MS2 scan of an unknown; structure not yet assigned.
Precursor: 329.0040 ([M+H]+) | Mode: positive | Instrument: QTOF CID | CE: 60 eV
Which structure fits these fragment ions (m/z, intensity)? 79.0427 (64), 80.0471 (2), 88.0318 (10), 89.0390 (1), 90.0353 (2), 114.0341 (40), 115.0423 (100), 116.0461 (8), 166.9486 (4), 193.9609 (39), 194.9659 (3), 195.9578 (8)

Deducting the [M+H]+ adduct from the precursor gives 329.0040 - 1.0073 = 327.9967 Da.
The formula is C14H9BrN4O (+2.3 ppm, RDBE 12).
Observed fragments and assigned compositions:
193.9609 C8H5BrN+, loss of C6H5N3O
166.9486 C7H4Br+, loss of C7H6N4O
115.0423 C8H5N+, loss of C6H5BrN3O
114.0341 C8H4N+, loss of C6H6BrN3O
Cleaved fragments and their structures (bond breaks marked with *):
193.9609 *Cc1cc(C#N)ccc1Br
166.9486 *Cc1cc(*)ccc1Br
115.0423 *Cc1cc(C#N)ccc1*
114.0341 *Cc1cc(C#N)ccc1*
Taken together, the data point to 4-bromo-3-({3-oxo-2H,3H-[1,2,4]triazolo[4,3-a]pyridin-2-yl}methyl)benzonitrile (C14H9BrN4O; N#Cc1ccc(Br)c(Cn2nc3ccccn3c2=O)c1).
